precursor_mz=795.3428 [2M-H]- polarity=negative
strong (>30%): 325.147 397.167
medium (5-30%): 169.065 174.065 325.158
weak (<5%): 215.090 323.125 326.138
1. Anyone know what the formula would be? C24H22N4O2
2. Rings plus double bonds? 16
3. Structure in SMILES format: c1ccc(-c2ccc(OC(C)C(=O)Nc3cccc(-c4nncn4C)c3)cc2)cc1
4. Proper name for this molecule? 2-{[1,1'-biphenyl]-4-yloxy}-N-[3-(4-methyl-4H-1,2,4-triazol-3-yl)phenyl]propanamide
5. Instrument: Bruker timsTOF Pro 2
6. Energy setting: stepped 20/40/60 eV
7. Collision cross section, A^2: 278.8
